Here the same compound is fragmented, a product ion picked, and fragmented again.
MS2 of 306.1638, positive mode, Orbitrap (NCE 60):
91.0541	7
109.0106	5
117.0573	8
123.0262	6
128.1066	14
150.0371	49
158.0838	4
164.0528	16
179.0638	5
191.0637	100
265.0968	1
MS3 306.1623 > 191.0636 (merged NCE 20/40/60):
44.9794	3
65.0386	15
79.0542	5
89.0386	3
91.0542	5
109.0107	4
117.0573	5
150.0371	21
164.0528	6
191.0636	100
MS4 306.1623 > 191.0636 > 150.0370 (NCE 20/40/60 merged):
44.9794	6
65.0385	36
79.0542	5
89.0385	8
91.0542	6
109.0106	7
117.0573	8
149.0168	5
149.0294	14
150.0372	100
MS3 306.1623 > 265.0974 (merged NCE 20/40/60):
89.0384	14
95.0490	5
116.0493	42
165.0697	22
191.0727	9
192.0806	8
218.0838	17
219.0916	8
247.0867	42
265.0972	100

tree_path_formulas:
C16H24N3OS+ -(C6H13NO)-> C10H11N2S+ -(C2H3N)-> C8H8NS+
{"adduct": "[M+H]+", "formula": "C16H23N3OS", "smiles": "Cc1nc(C)c2c(C)c(CNCC3CCCCO3)sc2n1"}
